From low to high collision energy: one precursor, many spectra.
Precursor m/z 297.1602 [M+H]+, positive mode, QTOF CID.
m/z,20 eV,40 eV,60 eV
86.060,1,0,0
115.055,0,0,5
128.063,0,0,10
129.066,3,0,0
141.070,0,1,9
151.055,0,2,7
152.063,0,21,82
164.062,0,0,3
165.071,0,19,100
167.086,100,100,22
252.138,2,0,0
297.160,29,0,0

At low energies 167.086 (C13H11+) dominates the spectrum; 165.071 (C13H9+) does so at high energies.
1. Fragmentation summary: 167.086 C13H11+, 165.071 C13H9+, 152.063 C12H8+, 128.063 C10H8+
2. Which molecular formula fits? C18H20N2O2
3. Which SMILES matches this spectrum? NC(=O)C1CN(Cc2cccc(-c3ccccc3)c2)CCO1
